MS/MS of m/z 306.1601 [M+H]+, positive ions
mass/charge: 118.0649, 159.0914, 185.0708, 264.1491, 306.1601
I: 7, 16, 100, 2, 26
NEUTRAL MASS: 305.1528
FORMULA: C19H19N3O
FRAGMENTS: 185.0708 C11H9N2O+; 159.0914 C10H11N2+; 118.0649 C8H8N+
SMILES: CCc1ccccc1NC(=O)c1cnn(-c2ccccc2)c1C
INSTRUMENT: Orbitrap ID-X
COLLISION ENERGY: 30% (normalized)
